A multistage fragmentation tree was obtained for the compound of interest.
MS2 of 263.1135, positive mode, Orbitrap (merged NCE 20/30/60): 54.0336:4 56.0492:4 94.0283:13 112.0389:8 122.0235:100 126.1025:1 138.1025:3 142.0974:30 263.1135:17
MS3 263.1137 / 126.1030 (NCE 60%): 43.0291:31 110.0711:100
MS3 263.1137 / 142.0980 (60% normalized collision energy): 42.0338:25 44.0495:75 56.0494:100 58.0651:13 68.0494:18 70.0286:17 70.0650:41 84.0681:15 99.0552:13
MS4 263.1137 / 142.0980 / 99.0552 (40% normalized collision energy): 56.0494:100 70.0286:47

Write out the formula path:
C12H15N4O3+, minus C6H3NO3 gives C6H12N3+
C12H15N4O3+, minus C6H3NO2 gives C6H12N3O+, minus C2H5N gives C4H7N2O+
1. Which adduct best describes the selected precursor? [M+H]+
2. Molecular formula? C12H14N4O3
3. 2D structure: C(=O)(c1ccc(=O)[nH]c1)N1CCN2C(=O)NCC2C1
